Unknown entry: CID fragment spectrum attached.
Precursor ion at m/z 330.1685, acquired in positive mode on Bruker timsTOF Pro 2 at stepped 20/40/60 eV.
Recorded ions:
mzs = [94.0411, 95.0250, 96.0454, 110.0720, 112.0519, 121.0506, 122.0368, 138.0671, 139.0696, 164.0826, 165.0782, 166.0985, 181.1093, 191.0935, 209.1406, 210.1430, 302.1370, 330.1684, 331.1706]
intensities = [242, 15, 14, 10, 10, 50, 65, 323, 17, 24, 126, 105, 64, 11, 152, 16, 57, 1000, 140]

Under [M+H]+, neutral M equals 330.1685 - 1.0073 = 329.1612 Da.
formula_candidates=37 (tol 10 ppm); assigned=C15H19N7O2; error=+3.6 ppm; rdbe=10
Explained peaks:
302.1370 C13H16N7O2+, loss of ethylene (C2H4)
209.1406 C10H17N4O+, loss of C5H3N3O
181.1093 C8H13N4O+, loss of C7H7N3O
166.0985 C8H12N3O+, loss of C7H8N4O
165.0782 C7H9N4O+, loss of C8H11N3O
138.0671 C6H8N3O+, loss of C9H12N4O
122.0368 C5H4N3O+, loss of C10H16N4O
121.0506 C5H5N4+, loss of C10H15N3O2
94.0411 C4H4N3+, loss of C11H16N4O2
So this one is 3-[4-(4-ethoxypyrimidin-2-yl)piperazine-1-carbonyl]pyrazin-2-amine, C15H19N7O2, with SMILES CCOc1ccnc(N2CCN(C(=O)c3nccnc3N)CC2)n1.
